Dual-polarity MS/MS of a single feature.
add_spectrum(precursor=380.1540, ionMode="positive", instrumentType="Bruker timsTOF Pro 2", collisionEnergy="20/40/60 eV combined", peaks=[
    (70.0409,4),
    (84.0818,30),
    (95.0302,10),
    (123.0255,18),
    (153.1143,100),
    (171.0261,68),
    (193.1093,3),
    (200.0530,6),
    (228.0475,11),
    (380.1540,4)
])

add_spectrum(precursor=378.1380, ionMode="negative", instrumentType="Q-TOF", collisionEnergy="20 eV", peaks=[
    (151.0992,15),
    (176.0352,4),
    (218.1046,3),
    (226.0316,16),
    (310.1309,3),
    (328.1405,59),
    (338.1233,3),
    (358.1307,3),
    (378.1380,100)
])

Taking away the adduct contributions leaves 379.1467 from 380.1540 as [M+H]+; 379.1453 from 378.1380 as [M-H]-.
- Write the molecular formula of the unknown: C17H19F2N5O3
- Main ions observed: from the [M+H]+ precursor, 228.0475 C10H8F2NO3+; 200.0530 C9H8F2NO2+; 171.0261 C8H5F2O2+; 84.0818 C5H10N+; 70.0409 C2H4N3+
- 2D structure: O=C(NCC(=O)N1CCCCC1c1nc[nH]n1)c1ccccc1OC(F)F
